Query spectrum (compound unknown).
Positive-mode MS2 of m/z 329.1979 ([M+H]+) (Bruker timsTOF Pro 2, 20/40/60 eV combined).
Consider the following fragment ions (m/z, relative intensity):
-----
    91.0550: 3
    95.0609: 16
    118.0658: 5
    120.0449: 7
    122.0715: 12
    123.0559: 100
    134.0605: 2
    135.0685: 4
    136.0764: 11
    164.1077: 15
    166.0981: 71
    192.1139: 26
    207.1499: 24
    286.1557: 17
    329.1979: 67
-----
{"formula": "C18H24N4O2", "name": "1-(2-ethoxyphenyl)-4-(2-ethyl-1H-imidazole-4-carbonyl)piperazine", "smiles": "CCOc1ccccc1N1CCN(C(=O)c2c[nH]c(CC)n2)CC1"}
